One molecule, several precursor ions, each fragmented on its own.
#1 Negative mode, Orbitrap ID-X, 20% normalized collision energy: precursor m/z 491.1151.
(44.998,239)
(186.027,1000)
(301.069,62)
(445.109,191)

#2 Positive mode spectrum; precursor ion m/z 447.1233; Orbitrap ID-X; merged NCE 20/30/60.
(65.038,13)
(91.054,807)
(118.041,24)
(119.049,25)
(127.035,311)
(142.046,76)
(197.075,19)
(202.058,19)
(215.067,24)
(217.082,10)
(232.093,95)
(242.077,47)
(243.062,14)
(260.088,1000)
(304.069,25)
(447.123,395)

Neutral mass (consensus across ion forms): 446.1169 from 491.1151 as [M+HCOO]-, 446.1160 from 447.1233 as [M+H]+
Question: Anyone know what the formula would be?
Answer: C22H15F5N4O
Question: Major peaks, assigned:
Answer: from the [M+H]+ precursor, 260.088 C15H12F2NO+, 232.093 C14H12F2N+, 142.046 C7H6F2N+, 127.035 C7H5F2+, 91.054 C7H7+
Question: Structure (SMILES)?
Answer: O=C(NCc1ccc(F)cc1F)c1ccc(Cn2c(C(F)(F)F)nc3cccnc32)cc1
Question: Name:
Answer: N-[(2,4-DIFLUOROPHENYL)METHYL]-4-{[2-(TRIFLUOROMETHYL)-3H-IMIDAZO[4,5-B]PYRIDIN-3-YL]METHYL}BENZAMIDE
